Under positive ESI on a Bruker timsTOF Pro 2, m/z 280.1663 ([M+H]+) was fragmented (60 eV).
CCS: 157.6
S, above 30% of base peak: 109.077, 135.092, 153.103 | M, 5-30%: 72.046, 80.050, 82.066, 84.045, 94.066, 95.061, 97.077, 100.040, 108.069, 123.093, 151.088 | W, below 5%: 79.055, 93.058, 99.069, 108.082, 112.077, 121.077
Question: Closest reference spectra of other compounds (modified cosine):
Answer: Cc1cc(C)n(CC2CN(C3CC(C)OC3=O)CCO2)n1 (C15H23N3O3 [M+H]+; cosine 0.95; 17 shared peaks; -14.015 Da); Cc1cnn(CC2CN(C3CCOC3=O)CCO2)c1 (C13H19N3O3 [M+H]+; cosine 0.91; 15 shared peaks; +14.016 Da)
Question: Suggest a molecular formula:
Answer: C14H21N3O3
Question: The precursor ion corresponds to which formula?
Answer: C14H22N3O3+
Question: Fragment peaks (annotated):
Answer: 153.103 C8H13N2O+; 135.092 C8H11N2+; 109.077 C6H9N2+
Question: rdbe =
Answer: 6
Question: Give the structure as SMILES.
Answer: Cc1cc(C)n(CC2CN(C3CCOC3=O)CCO2)n1
